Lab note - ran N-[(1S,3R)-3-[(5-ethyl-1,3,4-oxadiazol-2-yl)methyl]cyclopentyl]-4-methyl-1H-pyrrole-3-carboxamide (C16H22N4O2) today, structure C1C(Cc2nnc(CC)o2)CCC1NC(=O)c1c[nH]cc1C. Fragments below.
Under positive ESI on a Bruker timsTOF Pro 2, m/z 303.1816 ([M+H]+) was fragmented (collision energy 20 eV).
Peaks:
mz,intensity
108.045,27
179.119,6
196.145,100
222.125,6
303.182,7
